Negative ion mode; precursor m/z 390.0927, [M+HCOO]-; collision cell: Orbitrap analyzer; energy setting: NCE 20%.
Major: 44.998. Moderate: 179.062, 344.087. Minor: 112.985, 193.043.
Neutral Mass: 345.0947
Candidate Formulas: C17H16FN3O2S (-0.7 ppm), C11H15F4N3O5 (-0.8 ppm), C15H18F2NO4P (+1.0 ppm); 44 CHNOPSFCl formulas within 5 ppm
Formula: C17H16FN3O2S
Smiles: Cc1nc(-c2ccco2)sc1CNC(=O)NCc1ccc(F)cc1
